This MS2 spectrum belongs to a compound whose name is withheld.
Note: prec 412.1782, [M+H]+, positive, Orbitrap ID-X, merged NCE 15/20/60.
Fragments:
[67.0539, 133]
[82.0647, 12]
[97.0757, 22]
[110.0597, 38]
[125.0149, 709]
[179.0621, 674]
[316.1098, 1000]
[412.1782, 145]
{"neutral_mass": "411.1714", "precursor_ion": "C23H27ClN3O2+", "fragments": "316.1098 C18H19ClNO2+, 179.0621 C11H12Cl+, 125.0149 C7H6Cl+, 110.0597 C6H8NO+, 67.0539 C5H7+", "diagnostic_ions": "125.0149 = chlorobenzyl", "formula": "C23H26ClN3O2", "rdbe": "12", "groups": "amide, benzene ring, furan, pyrazole, aryl chloride", "smiles": "Cc1cc(C)n(C(CNC(=O)C2(c3ccc(Cl)cc3)CCCC2)c2ccco2)n1"}
